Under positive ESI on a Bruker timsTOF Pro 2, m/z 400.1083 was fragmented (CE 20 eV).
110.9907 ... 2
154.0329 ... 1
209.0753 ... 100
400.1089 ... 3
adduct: [M+H]+
neutral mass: 399.1001
candidate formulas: C16H22N3O5PS (-1.9 ppm), C18H17N5O4S (+2.3 ppm), C17H19ClF5NO2 (-3.6 ppm), C11H19F5N3O5P (+7.0 ppm); 177 CHNOPSFCl formulas within 10 ppm
formula: C18H17N5O4S
precursor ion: C18H18N5O4S+
fragments: 209.0753 C10H13N2OS+
groups: amide, tertiary amine, nitro, benzene ring, piperazine, thiophene
smiles: O=C(c1cccs1)N1CCN(Cc2nnc(-c3ccc([N+](=O)[O-])cc3)o2)CC1
